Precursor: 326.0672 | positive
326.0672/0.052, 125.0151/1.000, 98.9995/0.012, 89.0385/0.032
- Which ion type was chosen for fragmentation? [M+H]+
- Which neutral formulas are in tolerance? C18H7N5O2 (-0.2 ppm), C15H11ClF3N3 (+1.7 ppm), C9H16ClN5O4S (-3.8 ppm), C9H12F5NO6 (+4.4 ppm); 37 CHNOPSFCl formulas within 5 ppm
- Molecular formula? C15H11ClF3N3
- Key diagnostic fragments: 125.0151 = chlorobenzyl
- Classification: Benzimidazoles
- Structure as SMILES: Nc1nc2cc(C(F)(F)F)ccc2n1Cc1ccc(Cl)cc1
- MS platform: Orbitrap ID-X
- Collision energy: merged NCE 20/30/60
